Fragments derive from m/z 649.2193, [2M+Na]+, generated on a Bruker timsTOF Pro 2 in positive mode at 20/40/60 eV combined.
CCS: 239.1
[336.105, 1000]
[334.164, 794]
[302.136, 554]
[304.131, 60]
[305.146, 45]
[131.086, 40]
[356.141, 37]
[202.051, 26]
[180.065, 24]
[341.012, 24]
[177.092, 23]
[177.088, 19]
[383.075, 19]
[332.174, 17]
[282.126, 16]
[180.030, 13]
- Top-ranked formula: C15H20FNO3S
- Structural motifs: methoxy, sulfonamide, benzene ring, aryl fluoride
- Enter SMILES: COCC1(S(=O)(=O)NC2CCc3cc(F)ccc32)CCC1
